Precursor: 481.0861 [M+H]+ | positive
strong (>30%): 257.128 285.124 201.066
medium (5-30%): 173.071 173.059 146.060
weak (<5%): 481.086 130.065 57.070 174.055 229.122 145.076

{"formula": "C23H21BrN4O3", "diagnostic_ions": "57.070 = butyl cation", "smiles": "c1cc(-c2ccc(OCCCC)cc2)nn(Cc2nc(-c3ccccc3Br)no2)c1=O", "name": "2-{[3-(2-BROMOPHENYL)-1,2,4-OXADIAZOL-5-YL]METHYL}-6-(4-BUTOXYPHENYL)-2,3-DIHYDROPYRIDAZIN-3-ONE", "instrument": "Orbitrap ID-X", "collision_energy": "NCE 20/30/60 merged"}
